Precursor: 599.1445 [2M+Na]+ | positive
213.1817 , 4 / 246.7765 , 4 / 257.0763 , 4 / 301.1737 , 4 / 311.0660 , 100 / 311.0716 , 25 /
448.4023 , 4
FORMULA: C11H16N2O5S
INSTRUMENT: Bruker timsTOF Pro 2
COLLISION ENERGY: 40 eV
CCS: 222.4
